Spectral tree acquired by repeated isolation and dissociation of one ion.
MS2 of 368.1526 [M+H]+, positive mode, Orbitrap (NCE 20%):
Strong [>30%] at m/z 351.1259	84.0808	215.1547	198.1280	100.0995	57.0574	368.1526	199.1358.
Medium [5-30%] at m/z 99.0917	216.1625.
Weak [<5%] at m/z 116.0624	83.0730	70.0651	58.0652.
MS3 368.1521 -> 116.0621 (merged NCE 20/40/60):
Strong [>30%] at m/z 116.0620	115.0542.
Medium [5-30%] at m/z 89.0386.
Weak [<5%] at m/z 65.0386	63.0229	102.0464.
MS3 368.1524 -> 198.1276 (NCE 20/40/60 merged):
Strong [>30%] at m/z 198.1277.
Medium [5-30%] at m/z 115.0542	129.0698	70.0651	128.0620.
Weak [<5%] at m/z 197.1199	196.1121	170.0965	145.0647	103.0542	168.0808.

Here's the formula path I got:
C21H23ClN3O+ -(C12H15ClN3O)-> C9H8+
C21H23ClN3O+ -(C7H7ClN2O)-> C14H16N+
formula	C21H22ClN3O
smiles	c1c(C#N)ccc(OC2c3ccccc3CC2N2CCCC(N)C2)c1Cl
